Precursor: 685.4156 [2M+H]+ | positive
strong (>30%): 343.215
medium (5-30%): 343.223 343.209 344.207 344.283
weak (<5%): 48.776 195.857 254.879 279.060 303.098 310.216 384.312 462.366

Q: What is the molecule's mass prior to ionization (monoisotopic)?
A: 342.2056
Q: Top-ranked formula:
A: C19H26N4O2
Q: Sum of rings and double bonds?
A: 9
Q: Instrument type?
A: Bruker timsTOF Pro 2
Q: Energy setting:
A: 20 eV
Q: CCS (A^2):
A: 259.4
